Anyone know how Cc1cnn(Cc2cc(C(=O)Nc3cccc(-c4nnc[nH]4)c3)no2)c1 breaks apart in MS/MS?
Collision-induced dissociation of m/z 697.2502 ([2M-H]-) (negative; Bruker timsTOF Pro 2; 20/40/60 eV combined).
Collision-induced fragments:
strong (>30%): 348.1215 [C17H14N7O2-] 162.0673 [C8H8N3O-]
medium (5-30%): 185.0489 121.0392
Collision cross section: 260.3
